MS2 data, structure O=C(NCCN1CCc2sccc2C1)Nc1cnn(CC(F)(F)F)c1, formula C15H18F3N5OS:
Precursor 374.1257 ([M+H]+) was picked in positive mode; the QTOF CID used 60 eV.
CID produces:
BIG PEAKS (above 30% of base peak): 110.0223, 164.0445 [C5H5F3N3+], 235.0813. MID-SIZE PEAKS (5-30%): 73.0768 [C3H9N2+], 99.0560 [C4H7N2O+], 166.0659, 192.0389 [C6H5F3N3O+]. SMALL PEAKS (below 5%): 83.0109 [C2H2F3+], 122.0356 [C5H4N3O+], 123.0274, 125.0428, 137.0433, 139.0493.
